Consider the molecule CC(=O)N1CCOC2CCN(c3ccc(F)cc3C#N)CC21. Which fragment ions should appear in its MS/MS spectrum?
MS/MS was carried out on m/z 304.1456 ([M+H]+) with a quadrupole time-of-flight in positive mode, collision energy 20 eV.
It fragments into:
30-100%: [262.1353 [C14H17FN3O+] 304.1460 [C16H19FN3O2+]]
5-30%: [114.0917 [C6H12NO+] 201.0825 [C12H10FN2+]]
0-5%: [86.0605 [C4H8NO+] 156.1024 [C8H14NO2+] 245.1092 [C14H14FN2O+] 287.1197 [C16H16FN2O2+]]
Ion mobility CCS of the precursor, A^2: 164.3
